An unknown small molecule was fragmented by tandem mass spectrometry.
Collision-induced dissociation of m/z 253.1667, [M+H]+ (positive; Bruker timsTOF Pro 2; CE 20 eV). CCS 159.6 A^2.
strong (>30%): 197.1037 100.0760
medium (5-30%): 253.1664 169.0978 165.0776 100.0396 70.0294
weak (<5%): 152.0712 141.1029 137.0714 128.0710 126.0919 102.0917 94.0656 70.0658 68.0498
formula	C12H20N4O2
smiles	COC1CCN(C(=O)c2cn(C(C)(C)C)nn2)C1
name	1-tert-butyl-4-(3-methoxypyrrolidine-1-carbonyl)-1H-1,2,3-triazole
